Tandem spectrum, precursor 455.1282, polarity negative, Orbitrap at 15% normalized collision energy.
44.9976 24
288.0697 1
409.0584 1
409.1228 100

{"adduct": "[M+HCOO]-", "candidate_formulas": "C22H22N2O4S (-0.1 ppm), C19H23FN2O5S (-2.9 ppm), C16H25Cl2F5N2 (-3.7 ppm), C24H24Cl2N2 (-4.0 ppm), C23H23O5P (+4.1 ppm); 100 CHNOPSFCl formulas within 5 ppm", "formula": "C22H22N2O4S", "precursor_ion": "C23H23N2O6S-", "neutral_losses": "CH2O2 (formic acid from the adduct) to 409.1228", "smiles": "COc1ccccc1N(C)S(=O)(=O)c1ccc(C(=O)NCc2ccccc2)cc1"}
